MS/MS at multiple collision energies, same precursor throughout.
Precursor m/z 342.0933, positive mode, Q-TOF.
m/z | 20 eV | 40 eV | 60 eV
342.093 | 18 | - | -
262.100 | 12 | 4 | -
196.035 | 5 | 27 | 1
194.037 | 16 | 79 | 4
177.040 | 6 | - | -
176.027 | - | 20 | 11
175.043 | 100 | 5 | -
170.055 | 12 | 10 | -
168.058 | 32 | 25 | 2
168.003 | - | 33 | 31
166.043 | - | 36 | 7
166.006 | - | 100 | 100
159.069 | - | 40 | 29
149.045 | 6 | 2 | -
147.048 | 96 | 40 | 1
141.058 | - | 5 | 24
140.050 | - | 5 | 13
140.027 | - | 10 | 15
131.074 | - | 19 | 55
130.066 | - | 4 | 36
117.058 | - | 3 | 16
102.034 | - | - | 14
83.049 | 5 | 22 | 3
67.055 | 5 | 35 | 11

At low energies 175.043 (C7H11O3S+) dominates the spectrum; 166.006 (C8H5ClNO+) does so at high energies.
Adduct: [M+H]+
Fragments: 262.100 C15H17ClNO+, 194.037 C10H9ClNO+, 176.027 C10H7ClN+, 175.043 C7H11O3S+, 168.058 C9H11ClN+, 166.043 C9H9ClN+, 166.006 C8H5ClNO+, 159.069 C10H9NO+
Formula: C16H20ClNO3S
Smiles: CS(=O)(=O)CC1(CC(=O)N2CCCc3cccc(Cl)c32)CC1
Name: 1-(8-chloro-1,2,3,4-tetrahydroquinolin-1-yl)-2-[1-(methanesulfonylmethyl)cyclopropyl]ethan-1-one
